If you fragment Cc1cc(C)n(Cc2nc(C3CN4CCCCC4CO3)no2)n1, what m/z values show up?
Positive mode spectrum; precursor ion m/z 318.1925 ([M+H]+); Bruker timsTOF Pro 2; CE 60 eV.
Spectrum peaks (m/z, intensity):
81.0703 / 3
82.0657 / 19
108.0810 / 2
109.0769 / 13
110.0972 / 100
112.1128 / 10
140.1079 / 11
Collision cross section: 184.9
